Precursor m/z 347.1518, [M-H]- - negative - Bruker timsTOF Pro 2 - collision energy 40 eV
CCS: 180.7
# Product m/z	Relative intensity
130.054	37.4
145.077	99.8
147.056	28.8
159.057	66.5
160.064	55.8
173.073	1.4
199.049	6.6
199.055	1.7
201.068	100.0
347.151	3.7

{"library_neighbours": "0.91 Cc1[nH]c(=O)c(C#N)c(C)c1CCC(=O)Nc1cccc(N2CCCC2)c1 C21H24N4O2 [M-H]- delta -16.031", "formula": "C20H20N4O2", "precursor_ion": "C20H19N4O2-", "rdbe": "13", "smiles": "c1cn(C)c2cc(NC(=O)CCc3c(C)[nH]c(=O)c(C#N)c3C)ccc12", "name": "3-(5-cyano-2,4-dimethyl-6-oxo-1,6-dihydropyridin-3-yl)-N-(1-methyl-1H-indol-6-yl)propanamide"}
